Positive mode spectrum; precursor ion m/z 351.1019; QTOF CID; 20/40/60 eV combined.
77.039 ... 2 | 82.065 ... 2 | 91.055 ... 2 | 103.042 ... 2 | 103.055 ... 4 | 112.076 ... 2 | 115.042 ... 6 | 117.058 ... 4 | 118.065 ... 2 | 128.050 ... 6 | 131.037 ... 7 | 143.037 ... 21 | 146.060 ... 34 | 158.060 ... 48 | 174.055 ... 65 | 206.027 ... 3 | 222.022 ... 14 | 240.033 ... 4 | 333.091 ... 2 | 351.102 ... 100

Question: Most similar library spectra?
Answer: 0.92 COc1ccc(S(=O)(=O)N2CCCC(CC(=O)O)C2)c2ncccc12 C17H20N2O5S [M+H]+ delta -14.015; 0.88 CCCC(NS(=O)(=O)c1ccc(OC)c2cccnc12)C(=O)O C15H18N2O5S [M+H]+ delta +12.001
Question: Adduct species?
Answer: [M+H]+
Question: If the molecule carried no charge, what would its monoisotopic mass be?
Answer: 350.0936
Question: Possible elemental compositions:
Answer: C17H14N6OS (-1.0 ppm), C15H23ClO5S (-2.4 ppm), C16H18N2O5S (+2.8 ppm), C14H12F6N4 (-5.7 ppm), C13H20Cl2N4O3 (+9.6 ppm); 113 CHNOPSFCl formulas within 10 ppm
Question: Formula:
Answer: C16H18N2O5S
Question: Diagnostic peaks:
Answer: 77.039 = phenyl
Question: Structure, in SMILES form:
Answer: O(C)c1ccc(S(=O)(=O)N2CCC(C(=O)O)CC2)c2ncccc12
